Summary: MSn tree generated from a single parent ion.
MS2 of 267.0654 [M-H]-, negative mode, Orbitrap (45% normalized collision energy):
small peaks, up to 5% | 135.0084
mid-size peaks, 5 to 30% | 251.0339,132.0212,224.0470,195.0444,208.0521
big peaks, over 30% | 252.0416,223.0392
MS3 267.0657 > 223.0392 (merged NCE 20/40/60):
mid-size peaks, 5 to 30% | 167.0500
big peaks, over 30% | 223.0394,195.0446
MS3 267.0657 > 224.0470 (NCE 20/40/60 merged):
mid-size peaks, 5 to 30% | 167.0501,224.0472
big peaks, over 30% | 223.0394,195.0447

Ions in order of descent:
C16H11O4- -(C2H4O)-> C14H7O3-
C16H11O4- -(C2H3O)-> C14H8O3-
What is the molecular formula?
C16H12O4
NP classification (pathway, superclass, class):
Shikimates and Phenylpropanoids > Isoflavonoids
Deduced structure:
COc1ccc(-c2coc3cc(O)ccc3c2=O)cc1
Which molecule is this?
formononetin
Known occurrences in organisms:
Trifolium pratense, Dalbergia odorifera, Sophora flavescens, Dalbergia spruceana and 139 more
